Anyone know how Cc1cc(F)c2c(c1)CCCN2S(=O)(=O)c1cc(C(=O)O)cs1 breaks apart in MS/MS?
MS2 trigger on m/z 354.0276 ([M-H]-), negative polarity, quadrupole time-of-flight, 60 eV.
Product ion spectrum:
80.981	208
160.057	999
162.073	671	C10H9FN-
164.089	782	C10H11FN-
CCS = 177.9
